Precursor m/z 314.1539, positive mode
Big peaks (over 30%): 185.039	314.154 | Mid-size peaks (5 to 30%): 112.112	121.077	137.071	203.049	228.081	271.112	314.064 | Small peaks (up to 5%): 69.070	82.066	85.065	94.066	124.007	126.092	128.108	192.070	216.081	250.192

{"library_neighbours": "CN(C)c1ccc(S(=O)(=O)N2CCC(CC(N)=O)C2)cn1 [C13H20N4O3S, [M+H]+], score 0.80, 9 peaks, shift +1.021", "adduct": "[M+H]+", "candidate_formulas": "C14H23N3O3S (+2.0 ppm), C12H25FNO5P (+3.8 ppm), C11H25Cl2N5O (+9.6 ppm); 33 CHNOPSFCl formulas within 10 ppm", "formula": "C14H23N3O3S", "fragments": "271.112 C12H19N2O3S+; 228.081 C9H14N3O2S+; 185.039 C7H9N2O2S+; 121.077 C7H9N2+; 112.112 C7H14N+", "groups": "sulfonamide; pyridine", "smiles": "CN(C)c1ccc(S(=O)(=O)N(C)CCC2CCCO2)cn1", "instrument": "Bruker timsTOF Pro 2", "collision_energy": "20 eV", "ccs": "173.3"}
